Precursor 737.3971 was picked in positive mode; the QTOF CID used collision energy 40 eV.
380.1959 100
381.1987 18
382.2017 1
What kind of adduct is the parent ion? [2M+Na]+. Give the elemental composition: C20H27N3O3.
